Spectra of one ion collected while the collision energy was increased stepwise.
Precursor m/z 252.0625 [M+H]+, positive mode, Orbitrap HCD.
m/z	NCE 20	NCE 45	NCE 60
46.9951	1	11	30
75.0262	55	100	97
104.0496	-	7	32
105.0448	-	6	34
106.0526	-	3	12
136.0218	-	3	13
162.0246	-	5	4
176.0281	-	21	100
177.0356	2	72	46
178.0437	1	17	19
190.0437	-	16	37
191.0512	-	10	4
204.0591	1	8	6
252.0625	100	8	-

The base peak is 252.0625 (C11H14N3S2+) when the collision energy is low and 176.0281 (C8H6N3S+) when it is high.
Best-fit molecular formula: C11H13N3S2
Predicted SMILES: CSCCNc1nc(-c2cccnc2)cs1
